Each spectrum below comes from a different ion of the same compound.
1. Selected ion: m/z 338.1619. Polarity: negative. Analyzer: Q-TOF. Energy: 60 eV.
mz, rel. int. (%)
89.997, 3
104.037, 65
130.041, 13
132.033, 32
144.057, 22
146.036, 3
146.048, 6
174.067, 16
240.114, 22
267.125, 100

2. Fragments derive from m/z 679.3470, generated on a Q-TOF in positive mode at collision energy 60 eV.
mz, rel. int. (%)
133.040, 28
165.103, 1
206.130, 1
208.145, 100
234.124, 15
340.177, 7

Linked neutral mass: 339.1692 from 338.1619 as [M-H]-; 339.1699 from 679.3470 as [2M+H]+
- What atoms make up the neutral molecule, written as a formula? C18H21N5O2
- Product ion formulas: from the [M-H]- precursor, 267.125 C15H15N4O-, 240.114 C14H14N3O-, 174.067 C9H8N3O-, 144.057 C8H6N3-, 104.037 C6H4N2-
- Best-matching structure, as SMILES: CCc1nnc(C23CCCC2CN(C(=O)c2cc(C#N)[nH]c2C)C3)o1
